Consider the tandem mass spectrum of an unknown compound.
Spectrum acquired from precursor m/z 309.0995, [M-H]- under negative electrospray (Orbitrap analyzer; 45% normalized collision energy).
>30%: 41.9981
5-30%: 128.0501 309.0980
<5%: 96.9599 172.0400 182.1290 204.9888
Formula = C16H14N4O3
Smiles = c1ccc2c(C(=O)N3CCN4C(=O)NC(=O)C4C3)ccnc2c1
